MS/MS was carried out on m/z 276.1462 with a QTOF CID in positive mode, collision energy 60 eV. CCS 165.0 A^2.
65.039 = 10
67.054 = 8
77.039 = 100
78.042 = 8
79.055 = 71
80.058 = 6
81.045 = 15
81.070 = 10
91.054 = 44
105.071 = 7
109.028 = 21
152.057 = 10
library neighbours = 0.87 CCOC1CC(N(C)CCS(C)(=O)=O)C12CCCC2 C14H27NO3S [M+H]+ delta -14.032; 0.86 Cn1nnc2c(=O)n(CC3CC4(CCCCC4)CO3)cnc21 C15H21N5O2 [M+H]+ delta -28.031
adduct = [M+H]+
formula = C13H17N5O2
smiles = Cn1nnc2c(=O)n(CC3CCC4(CCC4)O3)cnc21
